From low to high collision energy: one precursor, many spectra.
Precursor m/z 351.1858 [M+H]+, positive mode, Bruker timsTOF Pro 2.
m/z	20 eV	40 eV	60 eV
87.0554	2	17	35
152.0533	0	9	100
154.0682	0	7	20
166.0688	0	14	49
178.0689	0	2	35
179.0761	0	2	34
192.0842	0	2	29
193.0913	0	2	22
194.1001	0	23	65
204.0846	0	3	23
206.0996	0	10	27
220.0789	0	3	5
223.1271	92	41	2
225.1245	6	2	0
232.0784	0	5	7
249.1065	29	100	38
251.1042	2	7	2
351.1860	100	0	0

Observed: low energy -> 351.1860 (C17H27N4O2S+) base peak; high energy -> 152.0533 (C8H10NS+) base peak.
- Exercise: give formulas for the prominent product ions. 249.1065 C13H17N2OS+, 223.1271 C12H19N2S+, 206.0996 C12H16NS+, 204.0846 C12H14NS+, 194.1001 C11H16NS+, 193.0913 C11H15NS+, 192.0842 C11H14NS+, 179.0761 C10H13NS+
- So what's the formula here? C17H26N4O2S
- Enter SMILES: CC(=O)NCCNC(=O)N1CCCC(c2nc3c(s2)CCCC3)C1
